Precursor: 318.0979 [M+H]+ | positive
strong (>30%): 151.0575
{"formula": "C17H19NOS2", "precursor_ion": "C17H20NOS2+", "fragments": "151.0575 C9H11S+", "smiles": "CSc1ccccc1NC(=O)C1(c2cccs2)CCCC1", "instrument": "Orbitrap ID-X", "collision_energy": "NCE 20"}
